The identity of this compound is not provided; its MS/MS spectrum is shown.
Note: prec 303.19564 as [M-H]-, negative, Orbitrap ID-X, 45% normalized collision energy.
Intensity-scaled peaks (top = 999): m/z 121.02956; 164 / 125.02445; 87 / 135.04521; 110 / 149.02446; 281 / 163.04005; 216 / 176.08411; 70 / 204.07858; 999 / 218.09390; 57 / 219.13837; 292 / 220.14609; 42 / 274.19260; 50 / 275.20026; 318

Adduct [M-H]- -> M = 303.19564 + 1.0073 = 304.2029 Da
Filtering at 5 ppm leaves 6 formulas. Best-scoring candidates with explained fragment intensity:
C14H29ClN4O -0.2 ppm, 77%
C13H29N4O2P +0.3 ppm, 66%
C12H25FN6O2 +2.0 ppm, 29%
C17H30F2S -2.3 ppm, 61%
C19H28O3 -3.1 ppm, 100%
We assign C19H28O3, which fits the MS/MS peaks best (-3.1 ppm; RDBE = 6).
Sub-formulas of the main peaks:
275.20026 C18H27O2-, loss of carbon monoxide (CO)
219.13837 C14H19O2-, loss of C5H8O
204.07858 C12H12O3-, loss of C7H15
163.04005 C9H7O3-, loss of C10H20
149.02446 C8H5O3-, loss of C11H22
135.04521 C8H7O2-, loss of C11H20O
121.02956 C7H5O2-, loss of C12H22O
Q: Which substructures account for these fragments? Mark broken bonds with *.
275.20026 *c1c(O)c(CC=C(C)C)cc(O)c1CCCCCCC
204.07858 *c1c(O)cc(CC=C(C)C)c(O)c1C=O
From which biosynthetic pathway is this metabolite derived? Polyketides / Aromatic polyketides
Genus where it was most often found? Aspergillus
Thus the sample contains Flavoglaucin (C19H28O3), drawn as C(CCCCC)Cc1c(O)cc(CC=C(C)C)c(O)c1C=O.
